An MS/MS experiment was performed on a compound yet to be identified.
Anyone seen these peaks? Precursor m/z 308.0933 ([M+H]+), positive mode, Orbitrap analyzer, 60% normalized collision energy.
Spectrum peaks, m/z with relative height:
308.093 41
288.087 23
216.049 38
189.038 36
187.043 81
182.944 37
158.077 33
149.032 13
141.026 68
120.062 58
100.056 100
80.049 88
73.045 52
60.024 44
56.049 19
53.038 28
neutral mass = 307.0856
precursor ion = C11H11F5N5+
fragments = 216.049 C7H5F3N5+; 120.062 C5H8F2N+; 100.056 C5H7FN+; 80.049 C5H6N+; 73.045 C4H6F+
formula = C11H10F5N5
rdbe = 7
groups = aniline nitrogen; piperidine; trifluoromethyl
smiles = FC1(F)CCN(c2ccc3nnc(C(F)(F)F)n3n2)CC1
